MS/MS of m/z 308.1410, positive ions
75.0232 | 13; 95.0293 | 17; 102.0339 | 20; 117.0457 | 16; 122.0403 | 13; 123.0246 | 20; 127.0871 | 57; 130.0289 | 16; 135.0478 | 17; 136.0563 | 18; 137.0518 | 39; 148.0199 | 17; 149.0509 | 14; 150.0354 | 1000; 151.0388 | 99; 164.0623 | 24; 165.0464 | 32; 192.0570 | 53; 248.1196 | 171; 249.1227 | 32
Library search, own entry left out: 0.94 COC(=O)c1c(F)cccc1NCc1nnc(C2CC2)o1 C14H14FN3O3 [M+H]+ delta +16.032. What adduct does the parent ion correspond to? [M+H]+. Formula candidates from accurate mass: C8H18FN9OS (-0.6 ppm), C7H20ClF2N7O2 (+0.7 ppm), C15H18FN3O3 (+1.6 ppm), C12H23Cl2N5 (+2.2 ppm), C23H17N (-7.7 ppm); 31 CHNOPSFCl formulas within 10 ppm. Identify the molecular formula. C15H18FN3O3. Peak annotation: 248.1196 C13H15FN3O+; 192.0570 C9H7FN3O+; 150.0354 C8H5FNO+; 127.0871 C6H11N2O+. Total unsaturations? 8. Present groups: ester, methoxy, aniline nitrogen, benzene ring, aryl fluoride. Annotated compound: methyl 2-{[(5-tert-butyl-1,3,4-oxadiazol-2-yl)methyl]amino}-6-fluorobenzoate. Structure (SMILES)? COC(=O)c1c(F)cccc1NCc1nnc(C(C)(C)C)o1. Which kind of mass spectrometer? Bruker timsTOF Pro 2. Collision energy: 40 eV. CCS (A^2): 171.4.
